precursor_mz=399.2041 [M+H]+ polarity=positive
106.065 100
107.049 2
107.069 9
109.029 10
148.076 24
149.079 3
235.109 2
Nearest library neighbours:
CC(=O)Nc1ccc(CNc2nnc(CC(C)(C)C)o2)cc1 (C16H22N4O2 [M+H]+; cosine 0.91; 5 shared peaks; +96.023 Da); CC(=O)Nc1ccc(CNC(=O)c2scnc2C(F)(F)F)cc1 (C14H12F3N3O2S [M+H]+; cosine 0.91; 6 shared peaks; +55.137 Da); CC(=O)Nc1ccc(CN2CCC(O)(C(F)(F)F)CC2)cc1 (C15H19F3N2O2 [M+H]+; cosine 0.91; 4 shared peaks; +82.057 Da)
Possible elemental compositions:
C11H24F6N8O (-2.3 ppm), C21H32ClFN2S (+2.4 ppm), C21H26N4O4 (+3.6 ppm), C19H36Cl2O4 (-5.6 ppm), C16H27ClN8O2 (+5.7 ppm); 87 CHNOPSFCl formulas within 10 ppm
Q: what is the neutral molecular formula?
C21H26N4O4
Parent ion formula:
C21H27N4O4+
Identify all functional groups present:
amide, urea, benzene ring, piperidine, furan
Annotated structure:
CC(=O)Nc1ccc(CNC(=O)N2CCC(NC(=O)c3ccoc3C)CC2)cc1
MS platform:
Bruker timsTOF Pro 2
Collision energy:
40 eV
CCS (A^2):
183.3
